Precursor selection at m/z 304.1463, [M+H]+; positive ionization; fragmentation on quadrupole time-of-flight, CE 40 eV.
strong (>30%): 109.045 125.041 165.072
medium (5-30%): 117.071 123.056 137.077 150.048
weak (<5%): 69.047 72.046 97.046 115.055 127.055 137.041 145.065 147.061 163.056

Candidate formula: C16H18FN3O2. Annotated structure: n1(CCC(=O)NC2CCCOc3cc(F)ccc32)cccn1.
